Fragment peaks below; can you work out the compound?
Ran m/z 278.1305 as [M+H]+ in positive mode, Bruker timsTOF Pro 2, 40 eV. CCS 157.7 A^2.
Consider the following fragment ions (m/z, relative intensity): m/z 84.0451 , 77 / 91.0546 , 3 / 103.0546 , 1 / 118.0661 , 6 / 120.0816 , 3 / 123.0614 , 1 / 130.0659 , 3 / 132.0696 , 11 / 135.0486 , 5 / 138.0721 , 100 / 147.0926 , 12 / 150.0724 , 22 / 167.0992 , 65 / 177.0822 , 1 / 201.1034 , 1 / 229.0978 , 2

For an [M+H]+ ion, the uncharged species has mass 278.1305 - 1.0073 = 277.1232 Da.
Elemental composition C14H16FN3O2 (+2.1 ppm, RDBE 8), picked from 17 formulas within 10 ppm.
Taking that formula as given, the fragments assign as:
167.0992 C9H12FN2+, loss of C5H5NO2
150.0724 C9H9FN+, loss of C5H8N2O2
138.0721 C8H9FN+, loss of C6H8N2O2
135.0486 C8H6FN+, loss of C6H11N2O2
91.0546 C7H7+, loss of C7H10FN3O2; benzyl/tropylium
84.0451 C4H6NO+, loss of C10H11FN2O
Fragment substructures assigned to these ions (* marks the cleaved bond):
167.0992 *Nc1ccc2c(c1F)CCNC2
150.0724 *c1ccc2c(c1F)CCNC2
84.0451 *C1CCC(=O)N1
Our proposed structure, N1C(=O)CCC1C(=O)Nc1ccc2c(c1F)CCNC2, matches the formula C14H16FN3O2.
